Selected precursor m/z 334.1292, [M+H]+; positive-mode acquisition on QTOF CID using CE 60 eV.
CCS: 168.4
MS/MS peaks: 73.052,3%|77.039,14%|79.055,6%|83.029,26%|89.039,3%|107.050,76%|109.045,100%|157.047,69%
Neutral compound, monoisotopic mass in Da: 333.1210. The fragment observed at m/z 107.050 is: C7H7O+. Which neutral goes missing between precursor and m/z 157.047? C7H15NO2S. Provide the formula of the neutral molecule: C15H21F2NO3S. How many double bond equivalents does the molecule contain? 5. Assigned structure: CC(C(=O)NC(C)(C)C)S(=O)Cc1cccc(OC(F)F)c1.
